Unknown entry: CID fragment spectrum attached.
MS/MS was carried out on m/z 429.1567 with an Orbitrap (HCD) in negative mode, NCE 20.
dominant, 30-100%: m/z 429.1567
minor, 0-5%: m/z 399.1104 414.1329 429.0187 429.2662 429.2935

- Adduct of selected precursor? [M-H]-
- Formula: C24H22N4O4
- Rings/DBs: 16
- Predicted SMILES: COc1ccc(C(=O)Nc2ccc(-n3c(C)nc4ncccc4c3=O)cc2C)cc1OC
